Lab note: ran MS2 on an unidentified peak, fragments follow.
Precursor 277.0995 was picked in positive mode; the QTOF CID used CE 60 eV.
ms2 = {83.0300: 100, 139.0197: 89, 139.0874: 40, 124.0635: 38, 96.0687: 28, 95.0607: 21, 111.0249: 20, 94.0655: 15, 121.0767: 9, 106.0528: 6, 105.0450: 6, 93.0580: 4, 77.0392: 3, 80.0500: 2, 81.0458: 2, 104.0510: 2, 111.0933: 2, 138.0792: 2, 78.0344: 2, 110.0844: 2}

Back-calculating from [M+H]+, 277.0995 - 1.0073 yields a neutral mass of 276.0922 Da.
Taking C14H13FN2O3 from the 37 candidates at 10 ppm (+4.4 ppm error, RDBE 9).
What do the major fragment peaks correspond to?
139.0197 C7H4FO2+, loss of C7H10N2O
124.0635 C6H8N2O+, loss of C8H6FO2
111.0249 C6H4FO+, loss of C8H10N2O2
106.0528 C6H6N2+, loss of C8H8FO3
105.0450 C6H5N2+, loss of C8H9FO3
96.0687 C5H8N2+, loss of C9H6FO3
95.0607 C5H7N2+, loss of C9H7FO3
94.0655 C6H8N+, loss of C8H6FNO3
83.0300 C5H4F+, loss of C9H10N2O3
Substructures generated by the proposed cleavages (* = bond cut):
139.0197 *C(=O)c1ccc(O)cc1F
111.0249 *c1ccc(O)cc1F
106.0528 *Nc1cc(C)cnc1*
105.0450 *Nc1cc(C)cnc1*
Answer: C14H13FN2O3, N(C(=O)c1ccc(O)cc1F)c1cc(C)cnc1OC
